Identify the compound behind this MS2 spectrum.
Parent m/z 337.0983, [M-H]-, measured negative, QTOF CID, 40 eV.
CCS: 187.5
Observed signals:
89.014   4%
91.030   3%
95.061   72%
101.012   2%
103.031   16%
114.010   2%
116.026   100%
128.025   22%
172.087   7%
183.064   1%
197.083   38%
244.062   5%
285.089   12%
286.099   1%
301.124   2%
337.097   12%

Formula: C17H15ClN6
Smiles: Cc1cc(C)n(-c2ccc(CNc3ncc(C#N)cc3Cl)cn2)n1
